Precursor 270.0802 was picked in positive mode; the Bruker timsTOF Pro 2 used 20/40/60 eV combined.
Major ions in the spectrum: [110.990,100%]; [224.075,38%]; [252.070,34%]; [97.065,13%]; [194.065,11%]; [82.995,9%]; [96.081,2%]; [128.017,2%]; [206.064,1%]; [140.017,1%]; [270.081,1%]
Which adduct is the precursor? [M+H]+. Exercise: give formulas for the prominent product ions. 252.070 C12H14NO3S+, 224.075 C11H14NO2S+, 110.990 C5H3OS+. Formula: C12H15NO4S. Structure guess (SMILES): C1COCCC1(CNC(=O)c1ccsc1)C(=O)O.
